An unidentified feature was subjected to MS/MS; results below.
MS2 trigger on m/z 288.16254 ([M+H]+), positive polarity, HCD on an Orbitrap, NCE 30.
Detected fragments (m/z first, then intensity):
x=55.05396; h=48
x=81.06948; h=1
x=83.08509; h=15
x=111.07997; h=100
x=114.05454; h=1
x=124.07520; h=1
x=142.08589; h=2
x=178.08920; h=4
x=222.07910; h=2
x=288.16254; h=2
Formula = C14H25NO3S
Smiles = C1CCN(C(=O)C2(CCC)CC2)CCC1S(C)(=O)=O
